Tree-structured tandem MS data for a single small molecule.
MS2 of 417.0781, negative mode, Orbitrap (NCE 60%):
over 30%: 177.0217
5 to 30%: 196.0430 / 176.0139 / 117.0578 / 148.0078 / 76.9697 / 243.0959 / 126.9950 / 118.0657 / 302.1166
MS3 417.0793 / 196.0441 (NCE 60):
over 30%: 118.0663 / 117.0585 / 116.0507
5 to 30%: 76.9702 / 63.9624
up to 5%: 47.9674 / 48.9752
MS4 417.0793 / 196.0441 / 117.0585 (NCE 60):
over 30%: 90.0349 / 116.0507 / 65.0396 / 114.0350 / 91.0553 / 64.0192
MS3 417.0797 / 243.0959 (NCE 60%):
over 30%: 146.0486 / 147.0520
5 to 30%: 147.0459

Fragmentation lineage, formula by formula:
C19H18ClN4O3S-, minus C10H8ClN3O gives C9H10NO2S-, minus CH3O2S gives C8H7N-
adduct	[M-H]-
formula	C19H19ClN4O3S
smiles	CC(NC(=O)c1cn[nH]c1-c1ccc(Cl)cc1)c1cccc(NS(C)(=O)=O)c1
